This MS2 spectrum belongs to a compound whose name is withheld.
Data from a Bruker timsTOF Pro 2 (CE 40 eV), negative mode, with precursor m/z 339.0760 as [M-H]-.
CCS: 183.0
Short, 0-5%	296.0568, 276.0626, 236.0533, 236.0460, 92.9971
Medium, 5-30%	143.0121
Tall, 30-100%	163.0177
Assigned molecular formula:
C16H12F4N2O2
What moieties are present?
amide, benzene ring, trifluoromethyl, aryl fluoride
Inferred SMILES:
NC(=O)C(NC(=O)c1ccc(F)c(C(F)(F)F)c1)c1ccccc1
